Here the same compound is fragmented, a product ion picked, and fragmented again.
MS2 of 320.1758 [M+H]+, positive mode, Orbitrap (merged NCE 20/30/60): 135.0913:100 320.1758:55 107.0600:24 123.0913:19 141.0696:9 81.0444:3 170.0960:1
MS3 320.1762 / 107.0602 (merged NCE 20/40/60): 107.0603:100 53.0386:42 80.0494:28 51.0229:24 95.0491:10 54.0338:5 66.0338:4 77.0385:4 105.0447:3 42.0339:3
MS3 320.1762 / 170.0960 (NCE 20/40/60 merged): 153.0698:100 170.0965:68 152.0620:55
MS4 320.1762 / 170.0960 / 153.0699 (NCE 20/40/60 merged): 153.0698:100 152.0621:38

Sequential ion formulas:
C20H22N3O+, minus C14H15NO gives C6H7N2+
C20H22N3O+, minus C8H10N2O gives C12H12N+, minus H3N gives C12H9+
Which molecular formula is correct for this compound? C20H21N3O. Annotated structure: O=C(Cc1cccc2ccccc12)NCc1cnn2c1CCCC2.
